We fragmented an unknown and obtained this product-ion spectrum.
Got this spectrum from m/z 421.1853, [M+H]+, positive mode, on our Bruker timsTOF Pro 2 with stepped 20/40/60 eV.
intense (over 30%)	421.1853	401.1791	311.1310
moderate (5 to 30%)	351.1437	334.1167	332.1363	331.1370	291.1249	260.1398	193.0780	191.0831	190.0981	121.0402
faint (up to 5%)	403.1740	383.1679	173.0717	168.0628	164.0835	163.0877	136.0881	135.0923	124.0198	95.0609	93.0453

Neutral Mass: 420.1773
Fragments: 401.1791 C21H23F2N4O2+; 351.1437 C17H18F3N4O+; 334.1167 C17H15F3N3O+; 331.1370 C17H17F2N4O+; 260.1398 C14H18N3O2+; 191.0831 C10H11N2O2+; 121.0402 C6H5N2O+; 93.0453 C5H5N2+
Formula: C21H23F3N4O2
Groups: amide, aniline nitrogen, benzene ring, pyridine, piperazine, trifluoromethyl
Smiles: C1CN(C(=O)c2ccnc(NC(=O)C(C)C)c2)CCN1c1ccc(C(F)(F)F)cc1
Name: 2-methyl-N-(4-{4-[4-(trifluoromethyl)phenyl]piperazine-1-carbonyl}pyridin-2-yl)propanamide
